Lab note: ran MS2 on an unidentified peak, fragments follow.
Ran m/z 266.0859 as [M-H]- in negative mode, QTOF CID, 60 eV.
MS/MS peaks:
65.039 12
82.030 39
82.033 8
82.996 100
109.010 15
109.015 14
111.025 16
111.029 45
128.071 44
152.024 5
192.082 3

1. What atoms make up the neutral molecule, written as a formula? C13H17NO3S
2. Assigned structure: O=C(O)C1CCCN(C(=O)CCc2cccs2)C1
3. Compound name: (3S)-1-[3-(thiophen-2-yl)propanoyl]piperidine-3-carboxylic acid
